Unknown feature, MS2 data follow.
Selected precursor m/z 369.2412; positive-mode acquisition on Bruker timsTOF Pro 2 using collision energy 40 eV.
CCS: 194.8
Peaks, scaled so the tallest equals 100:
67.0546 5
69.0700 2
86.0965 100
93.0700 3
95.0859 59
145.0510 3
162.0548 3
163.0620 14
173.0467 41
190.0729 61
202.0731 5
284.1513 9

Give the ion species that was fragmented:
[M+H]+
Exact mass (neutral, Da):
368.2325
Any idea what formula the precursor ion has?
C20H29N6O+
Top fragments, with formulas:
190.0729 C8H8N5O+, 95.0859 C7H11+, 86.0965 C5H12N+
What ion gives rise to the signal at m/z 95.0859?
C7H11+
Which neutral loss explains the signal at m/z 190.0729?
C12H21N
Which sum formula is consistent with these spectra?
C20H28N6O
Count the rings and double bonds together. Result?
10
What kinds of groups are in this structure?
amide; tertiary amine; pyridine; piperidine
Any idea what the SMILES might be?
O=C(NCC1(N2CCCCC2)CCCCC1)c1ccnc(-n2cncn2)c1
